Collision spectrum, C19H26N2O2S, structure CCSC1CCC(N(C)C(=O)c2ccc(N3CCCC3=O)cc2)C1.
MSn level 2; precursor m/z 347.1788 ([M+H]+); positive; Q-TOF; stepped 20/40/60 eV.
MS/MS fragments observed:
(188.0715,1.00) (285.1601,0.17) (160.0764,0.13) (162.0918,0.06) (219.1134,0.04) (347.1783,0.03) (120.0448,0.03) (132.0452,0.03)
